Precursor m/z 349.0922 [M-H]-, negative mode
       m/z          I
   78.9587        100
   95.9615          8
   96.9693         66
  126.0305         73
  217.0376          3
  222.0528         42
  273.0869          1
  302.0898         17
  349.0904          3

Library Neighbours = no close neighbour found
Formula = C11H19N4O7P
Precursor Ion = C11H18N4O7P-
Groups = tertiary amine; nitro; phosphate; morpholine; imidazole
Smiles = Cc1ncc([N+](=O)[O-])n1CC(CN1CCOCC1)OP(=O)(O)O
Name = Dextrorotation nimorazole phosphate ester
Instrument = Orbitrap ID-X
Collision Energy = 30% (normalized)
